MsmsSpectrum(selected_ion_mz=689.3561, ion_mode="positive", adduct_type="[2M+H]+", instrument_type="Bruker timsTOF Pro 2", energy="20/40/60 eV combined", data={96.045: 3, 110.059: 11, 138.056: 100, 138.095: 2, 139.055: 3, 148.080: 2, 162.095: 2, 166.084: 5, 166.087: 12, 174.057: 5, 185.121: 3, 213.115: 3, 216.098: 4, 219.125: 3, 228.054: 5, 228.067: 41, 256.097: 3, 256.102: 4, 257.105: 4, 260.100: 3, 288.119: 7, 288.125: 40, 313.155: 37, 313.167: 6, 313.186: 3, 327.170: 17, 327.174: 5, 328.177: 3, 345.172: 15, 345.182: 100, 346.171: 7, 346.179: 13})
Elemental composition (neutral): C19H24N2O4
Which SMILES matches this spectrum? COC(=O)c1cc(NC(=O)C2(C(=O)NC3CC3)CCC2)cc(C)c1C
